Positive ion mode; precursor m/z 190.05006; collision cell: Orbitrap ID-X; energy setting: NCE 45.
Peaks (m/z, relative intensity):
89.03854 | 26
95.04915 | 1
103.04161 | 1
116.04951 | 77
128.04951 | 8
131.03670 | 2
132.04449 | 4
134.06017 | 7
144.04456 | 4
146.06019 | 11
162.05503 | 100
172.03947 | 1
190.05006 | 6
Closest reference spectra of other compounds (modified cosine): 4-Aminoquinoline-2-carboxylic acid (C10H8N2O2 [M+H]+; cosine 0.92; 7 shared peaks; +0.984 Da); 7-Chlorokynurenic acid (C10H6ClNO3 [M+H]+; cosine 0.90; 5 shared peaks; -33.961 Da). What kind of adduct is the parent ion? [M+H]+. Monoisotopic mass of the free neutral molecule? 189.0426. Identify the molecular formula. C10H7NO3. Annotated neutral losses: CO (carbon monoxide) to 162.05503, CO2 (carbon dioxide) to 146.06019. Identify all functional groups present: carboxylic acid, benzene ring, pyridine. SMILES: O=C(O)c1ncc2ccccc2c1O.
